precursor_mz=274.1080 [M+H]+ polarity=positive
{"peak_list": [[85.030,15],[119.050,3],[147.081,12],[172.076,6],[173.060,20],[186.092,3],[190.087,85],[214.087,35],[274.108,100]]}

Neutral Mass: 273.1001
Formula: C15H15NO4
Rdbe: 9
Smiles: CCc1ccc2occ(C(=O)NC3COC(=O)C3)c2c1
Instrument: Bruker timsTOF Pro 2
Collision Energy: 20 eV
Ccs: 161.4
